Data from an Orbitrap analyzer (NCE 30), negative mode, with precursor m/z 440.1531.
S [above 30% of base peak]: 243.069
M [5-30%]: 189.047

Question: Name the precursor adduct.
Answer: [M-H]-
Question: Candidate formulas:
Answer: C25H20FN5O2 (+0.6 ppm), C15H26F2N5O6P (+3.4 ppm), C14H22F3N7O6 (+4.6 ppm); 99 CHNOPSFCl formulas within 5 ppm
Question: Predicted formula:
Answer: C25H20FN5O2
Question: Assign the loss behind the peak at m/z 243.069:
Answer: C13H11NO
Question: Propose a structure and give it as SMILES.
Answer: O=C(NCCn1ncc2c(=O)n(Cc3ccc(F)cc3)cnc21)c1cccc2ccccc12
